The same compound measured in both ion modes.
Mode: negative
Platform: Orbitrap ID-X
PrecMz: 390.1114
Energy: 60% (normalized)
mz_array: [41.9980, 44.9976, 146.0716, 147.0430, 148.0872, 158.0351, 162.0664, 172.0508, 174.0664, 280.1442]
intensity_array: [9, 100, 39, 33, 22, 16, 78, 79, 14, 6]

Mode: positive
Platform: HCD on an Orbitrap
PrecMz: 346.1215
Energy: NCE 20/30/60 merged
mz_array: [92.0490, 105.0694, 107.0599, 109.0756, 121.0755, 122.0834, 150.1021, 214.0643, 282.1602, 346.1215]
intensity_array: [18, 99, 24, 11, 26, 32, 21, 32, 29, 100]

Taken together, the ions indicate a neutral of 345.1132 from 390.1114 as [M+HCOO]-; 345.1142 from 346.1215 as [M+H]+.
FORMULA	C17H19N3O3S
FRAGMENTS	from the [M+H]+ precursor, 282.1602 C17H20N3O+, 214.0643 C8H12N3O2S+, 122.0834 C7H10N2+, 121.0755 C7H9N2+, 105.0694 C8H9+
SMILES	CC(C(=O)Nc1ccc2c(c1)N(C)S(=O)(=O)N2C)c1ccccc1
